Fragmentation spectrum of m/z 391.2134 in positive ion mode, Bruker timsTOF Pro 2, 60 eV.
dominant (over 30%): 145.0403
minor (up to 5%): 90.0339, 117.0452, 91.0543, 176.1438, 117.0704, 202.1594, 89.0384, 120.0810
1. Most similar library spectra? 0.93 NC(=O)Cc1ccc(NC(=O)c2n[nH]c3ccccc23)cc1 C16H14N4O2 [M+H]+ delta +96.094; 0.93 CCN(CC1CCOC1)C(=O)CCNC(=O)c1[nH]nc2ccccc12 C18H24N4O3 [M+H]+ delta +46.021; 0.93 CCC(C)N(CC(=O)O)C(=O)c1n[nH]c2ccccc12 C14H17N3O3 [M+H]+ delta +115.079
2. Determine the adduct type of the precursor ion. [M+H]+
3. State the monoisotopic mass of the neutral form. 390.2056
4. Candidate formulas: C15H28ClFN8O (+0.7 ppm), C23H26N4O2 (+1.4 ppm), C20H30ClF3N2 (+3.0 ppm), C17H31ClN4O4 (+7.0 ppm); 76 CHNOPSFCl formulas within 10 ppm
5. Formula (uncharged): C23H26N4O2
6. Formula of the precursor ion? C23H27N4O2+
7. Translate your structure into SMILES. CC(NC(=O)c1[nH]nc2ccccc12)C(=O)N1CC(c2ccccc2)C(C)(C)C1
8. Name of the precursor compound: N-[1-(3,3-dimethyl-4-phenylpyrrolidin-1-yl)-1-oxopropan-2-yl]-2H-indazole-3-carboxamide
